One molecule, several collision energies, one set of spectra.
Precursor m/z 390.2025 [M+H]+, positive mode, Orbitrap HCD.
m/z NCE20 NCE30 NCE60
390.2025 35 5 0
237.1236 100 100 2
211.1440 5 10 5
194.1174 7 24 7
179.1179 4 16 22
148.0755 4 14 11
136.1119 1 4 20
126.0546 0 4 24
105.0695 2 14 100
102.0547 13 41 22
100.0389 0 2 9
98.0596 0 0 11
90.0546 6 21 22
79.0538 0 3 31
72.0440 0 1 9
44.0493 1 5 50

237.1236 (C12H17N2O3+) dominates at low energy and 105.0695 (C8H9+) at high energy.
- Fragment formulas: 237.1236 C12H17N2O3+; 211.1440 C11H19N2O2+; 194.1174 C11H16NO2+; 179.1179 C10H15N2O+; 148.0755 C9H10NO+; 136.1119 C9H14N+; 126.0546 C6H8NO2+; 105.0695 C8H9+
- Based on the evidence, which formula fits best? C20H27N3O5
- Predicted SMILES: COc1cccc(NC(=O)N2C3CCC2CC2(C3)CN(C)C(=O)CO2)c1OC
